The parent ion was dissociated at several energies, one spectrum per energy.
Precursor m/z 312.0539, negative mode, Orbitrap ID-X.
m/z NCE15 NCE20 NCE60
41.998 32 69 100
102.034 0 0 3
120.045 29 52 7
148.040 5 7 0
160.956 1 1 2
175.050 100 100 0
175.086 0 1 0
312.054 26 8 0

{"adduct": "[M-H]-", "fragments": "120.045 C7H6NO-, 41.998 CNO-", "formula": "C16H12ClN3O2", "smiles": "O=C(NCc1nc(-c2ccc(Cl)cc2)no1)c1ccccc1", "name": "N-{[3-(4-chlorophenyl)-1,2,4-oxadiazol-5-yl]methyl}benzamide"}
